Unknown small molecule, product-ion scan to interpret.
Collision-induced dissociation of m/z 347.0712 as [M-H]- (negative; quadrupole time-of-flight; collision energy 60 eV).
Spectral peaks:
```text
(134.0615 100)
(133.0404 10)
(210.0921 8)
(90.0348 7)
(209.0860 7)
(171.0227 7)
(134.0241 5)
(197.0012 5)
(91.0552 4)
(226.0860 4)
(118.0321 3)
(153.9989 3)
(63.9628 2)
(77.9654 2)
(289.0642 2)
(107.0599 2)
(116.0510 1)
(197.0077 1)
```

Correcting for [M-H]-, the parent compound comes out at 347.0712 + 1.0073 = 348.0785 Da.
Elemental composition C16H16N2O5S (+1.4 ppm, RDBE 10), picked from 114 formulas within 10 ppm.
The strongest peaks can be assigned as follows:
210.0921 C14H12NO-, loss of C2H3NO4S
209.0860 C14H11NO-, loss of C2H4NO4S
197.0012 C7H5N2O3S-, loss of C9H10O2
171.0227 C6H7N2O2S-, loss of C10H8O3
134.0615 C8H8NO-, loss of C8H7NO4S
91.0552 C7H7-, loss of C9H8N2O5S
90.0348 C6H4N-, loss of C10H11NO5S
Which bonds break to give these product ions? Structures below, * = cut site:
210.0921 *c1cccc(NC(=O)c2ccccc2C)c1
209.0860 *c1cccc(NC(=O)c2ccccc2C)c1
197.0012 *NS(=O)(=O)c1cccc(NC(*)=O)c1
171.0227 *Nc1cccc(S(=O)(=O)N*)c1
Identified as Cc1ccccc1C(=O)Nc1cccc(S(=O)(=O)NCC(=O)O)c1 (molecular formula C16H16N2O5S).
